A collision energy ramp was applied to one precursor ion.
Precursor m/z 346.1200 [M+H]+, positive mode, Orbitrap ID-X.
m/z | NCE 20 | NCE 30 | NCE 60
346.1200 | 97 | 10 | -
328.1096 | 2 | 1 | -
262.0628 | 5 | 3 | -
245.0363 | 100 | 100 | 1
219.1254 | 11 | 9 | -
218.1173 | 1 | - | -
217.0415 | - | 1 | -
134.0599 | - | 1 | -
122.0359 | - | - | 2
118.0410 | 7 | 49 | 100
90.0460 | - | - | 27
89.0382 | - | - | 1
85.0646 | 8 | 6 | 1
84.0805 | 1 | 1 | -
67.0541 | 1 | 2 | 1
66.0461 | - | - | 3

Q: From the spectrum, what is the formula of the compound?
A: C19H20ClNO3
Q: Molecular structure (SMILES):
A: Clc1ccc(OCc2ccc(C(=O)NCC3CCCO3)cc2)cc1
